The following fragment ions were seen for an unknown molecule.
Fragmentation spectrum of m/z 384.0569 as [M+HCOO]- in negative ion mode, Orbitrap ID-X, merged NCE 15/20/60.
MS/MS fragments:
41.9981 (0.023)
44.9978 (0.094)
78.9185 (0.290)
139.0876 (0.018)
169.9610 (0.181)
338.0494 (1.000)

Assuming [M+HCOO]-, what neutral mass results? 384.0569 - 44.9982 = 339.0587 Da.
Elemental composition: C14H18BrN3O2, +1.4 ppm, RDBE 7.
Explaining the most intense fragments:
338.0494 C14H17BrN3O2-, loss of formic acid from the adduct (CH2O2)
169.9610 C6H5BrN-, loss of C9H14N2O4
78.9185 Br-, loss of C15H19N3O4; bromide
Observed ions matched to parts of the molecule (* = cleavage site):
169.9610 *Nc1ccc(Br)cc1
Final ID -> NC(=O)C1CCN(CC(=O)Nc2ccc(Br)cc2)CC1 | C14H18BrN3O2
